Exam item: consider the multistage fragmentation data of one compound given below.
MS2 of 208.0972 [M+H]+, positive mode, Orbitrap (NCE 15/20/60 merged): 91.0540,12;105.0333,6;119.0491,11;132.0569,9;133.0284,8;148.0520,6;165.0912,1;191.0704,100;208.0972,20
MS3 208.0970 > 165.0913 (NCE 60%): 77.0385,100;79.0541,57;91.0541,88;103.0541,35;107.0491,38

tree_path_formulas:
C11H14NO3+ -(CHNO)-> C10H13O2+
Question: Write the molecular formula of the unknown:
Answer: C11H13NO3
Question: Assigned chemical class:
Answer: Cinnamic acid amides
Question: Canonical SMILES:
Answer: COc1ccc(C=CC(N)=O)cc1OC
Question: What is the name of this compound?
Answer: 3,4-Dimethoxycinnamamide
